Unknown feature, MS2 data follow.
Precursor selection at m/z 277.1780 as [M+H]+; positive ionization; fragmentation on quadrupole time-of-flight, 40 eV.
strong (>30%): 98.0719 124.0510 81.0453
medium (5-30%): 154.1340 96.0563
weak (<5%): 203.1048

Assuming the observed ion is [M+H]+, M is 277.1780 - 1.0073 = 276.1707 Da.
A 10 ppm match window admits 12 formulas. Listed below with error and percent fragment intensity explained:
C15H23F3O +2.3 ppm, 84%
C13H20N6O +3.1 ppm, 100%
C17H24O3 -6.6 ppm, 84%
m/z 81.0453 fits C4H5N2+ from C13H20N6O but has no sub-formula in C17H24O3.
Best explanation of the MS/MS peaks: C13H20N6O (+3.1 ppm, RDBE 7).
Main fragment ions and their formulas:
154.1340 C8H16N3+, loss of C5H5N3O
124.0510 C5H6N3O+, loss of C8H15N3
98.0719 C4H8N3+, loss of C9H13N3O
96.0563 C4H6N3+, loss of C9H15N3O
81.0453 C4H5N2+, loss of C9H16N4O
Bond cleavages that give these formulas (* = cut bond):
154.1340 *Nc1cnn(C(C)CC)c1C
124.0510 *C(=O)Nc1cc(C)n[nH]1
98.0719 *Nc1cc(C)n[nH]1
96.0563 *Nc1cc(C)n[nH]1
We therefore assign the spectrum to c1(C)c(NC(=O)Nc2cc(C)n[nH]2)cnn1C(C)CC, a compound of formula C13H20N6O.
